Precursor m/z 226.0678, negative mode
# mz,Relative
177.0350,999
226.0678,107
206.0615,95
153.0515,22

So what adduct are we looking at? [M-H]-. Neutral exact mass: 227.0758. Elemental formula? C11H11F2NO2. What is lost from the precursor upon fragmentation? FH (hydrogen fluoride) to 206.0615. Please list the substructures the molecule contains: carboxylic acid, secondary amine, benzene ring, pyrrolidine, aryl fluoride. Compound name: (3S,4R)-4-(2,4-DIFLUOROPHENYL)PYRROLIDINE-3-CARBOXYLIC ACID. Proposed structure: c1(F)cc(F)ccc1C1CNCC1C(=O)O. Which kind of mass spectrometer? Orbitrap ID-X. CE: NCE 20%.
